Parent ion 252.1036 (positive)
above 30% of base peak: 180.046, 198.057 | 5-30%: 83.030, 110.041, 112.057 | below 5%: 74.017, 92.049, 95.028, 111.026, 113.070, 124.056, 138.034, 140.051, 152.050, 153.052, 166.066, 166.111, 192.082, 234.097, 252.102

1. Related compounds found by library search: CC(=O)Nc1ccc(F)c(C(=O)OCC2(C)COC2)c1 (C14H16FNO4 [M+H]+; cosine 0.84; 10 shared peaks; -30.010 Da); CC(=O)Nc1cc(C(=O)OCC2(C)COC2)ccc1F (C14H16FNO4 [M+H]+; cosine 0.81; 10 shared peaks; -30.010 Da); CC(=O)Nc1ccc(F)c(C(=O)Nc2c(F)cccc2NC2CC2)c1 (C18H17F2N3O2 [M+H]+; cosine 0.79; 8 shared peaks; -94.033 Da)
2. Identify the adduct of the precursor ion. [M+H]+
3. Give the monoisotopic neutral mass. 251.0958
4. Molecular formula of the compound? C13H14FNO3
5. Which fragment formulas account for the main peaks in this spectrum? 198.057 C9H9FNO3+, 192.082 C11H11FNO+, 180.046 C9H7FNO2+, 112.057 C6H7FN+, 110.041 C6H5FN+
6. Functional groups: ester, amide, benzene ring, aryl fluoride
7. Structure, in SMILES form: CC(=O)Nc1ccc(F)c(C(=O)OCC2CC2)c1
8. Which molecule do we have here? cyclopropylmethyl 5-acetamido-2-fluorobenzoate
9. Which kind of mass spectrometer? Bruker timsTOF Pro 2
10. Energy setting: stepped 20/40/60 eV
11. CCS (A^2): 154.8
